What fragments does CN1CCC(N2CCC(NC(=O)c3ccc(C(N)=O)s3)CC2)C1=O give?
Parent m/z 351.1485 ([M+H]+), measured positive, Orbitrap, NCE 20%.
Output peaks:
351.148   999
181.134   386
280.112   160
127.087   132
142.123   81
179.118   38
110.096   36
